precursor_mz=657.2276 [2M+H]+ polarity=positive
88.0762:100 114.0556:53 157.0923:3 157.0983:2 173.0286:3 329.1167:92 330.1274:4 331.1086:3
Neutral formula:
C14H20N2O5S
What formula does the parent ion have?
C28H41N4O10S2+
Top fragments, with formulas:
329.1167 C14H21N2O5S+, 114.0556 C5H8NO2+, 88.0762 C4H10NO+
Double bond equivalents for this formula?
6
Functional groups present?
sulfone, urea, benzene ring, morpholine
SMILES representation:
CS(=O)(=O)c1ccc(OCCNC(=O)N2CCOCC2)cc1
MS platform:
Bruker timsTOF Pro 2
Which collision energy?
40 eV
CCS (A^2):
233.1
